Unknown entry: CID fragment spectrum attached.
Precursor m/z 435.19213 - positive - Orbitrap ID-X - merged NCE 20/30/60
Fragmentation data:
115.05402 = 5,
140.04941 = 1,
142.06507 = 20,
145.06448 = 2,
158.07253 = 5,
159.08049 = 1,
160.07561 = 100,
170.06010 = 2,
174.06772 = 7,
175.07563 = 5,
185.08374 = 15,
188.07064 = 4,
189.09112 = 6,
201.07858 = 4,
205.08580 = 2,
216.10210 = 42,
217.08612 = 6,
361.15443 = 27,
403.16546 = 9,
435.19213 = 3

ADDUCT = [M+H]+
FRAGMENTS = 403.16546 C24H23N2O4+; 361.15443 C22H21N2O3+; 216.10210 C13H14NO2+; 189.09112 C12H13O2+; 185.08374 C12H11NO+; 174.06772 C11H10O2+; 160.07561 C10H10NO+; 142.06507 C10H8N+
FORMULA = C25H26N2O5
RDBE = 14
SMILES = COC(=O)CC1c2cc(OC)c(OC)cc2CCN1C(=O)c1cc(C)c2ccccc2n1
